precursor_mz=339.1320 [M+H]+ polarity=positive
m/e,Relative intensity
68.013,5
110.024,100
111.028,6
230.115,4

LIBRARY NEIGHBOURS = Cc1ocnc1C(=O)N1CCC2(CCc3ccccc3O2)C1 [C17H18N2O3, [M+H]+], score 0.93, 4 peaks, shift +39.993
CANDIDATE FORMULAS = C12H15FN8O3 (-1.2 ppm), C11H23Cl2F3N4 (-1.4 ppm), C17H17F3N2O2 (+1.5 ppm), C7H18F4N8OS (-3.9 ppm), C11H20ClFN6O3 (-6.6 ppm); 71 CHNOPSFCl formulas within 10 ppm
FORMULA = C17H17F3N2O2
FRAGMENTS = 230.115 C12H15F3N+; 110.024 C5H4NO2+; 68.013 C3H2NO+
RDBE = 9
SMILES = c1cc(C2CCN(C(=O)c3ncoc3C)CC2)ccc1C(F)(F)F
INSTRUMENT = Bruker timsTOF Pro 2
COLLISION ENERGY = 40 eV
CCS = 179.8
